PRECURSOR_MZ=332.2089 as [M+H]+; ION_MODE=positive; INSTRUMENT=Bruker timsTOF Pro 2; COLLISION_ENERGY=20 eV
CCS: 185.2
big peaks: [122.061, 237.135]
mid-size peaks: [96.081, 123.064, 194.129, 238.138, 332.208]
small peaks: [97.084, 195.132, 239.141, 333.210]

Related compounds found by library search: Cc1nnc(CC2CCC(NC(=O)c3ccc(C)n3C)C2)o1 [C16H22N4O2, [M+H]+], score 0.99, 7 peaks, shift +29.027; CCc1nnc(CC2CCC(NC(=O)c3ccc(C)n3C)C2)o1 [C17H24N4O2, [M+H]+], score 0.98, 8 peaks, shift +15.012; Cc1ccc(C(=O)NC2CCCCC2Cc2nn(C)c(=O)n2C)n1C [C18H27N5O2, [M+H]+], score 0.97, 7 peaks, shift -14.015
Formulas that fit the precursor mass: C17H25N5O2 (+2.4 ppm), C15H30N3O3P (-2.6 ppm), C11H27F2N5O4 (-4.5 ppm), C15H24F3N5 (+9.8 ppm); 17 CHNOPSFCl formulas within 10 ppm
Give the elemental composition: C17H25N5O2
RDBE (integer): 8
Present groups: amide
Assigned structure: Cc1ccc(C(=O)NC2CCCCC2Cc2n[nH]c(=O)n2C)n1C
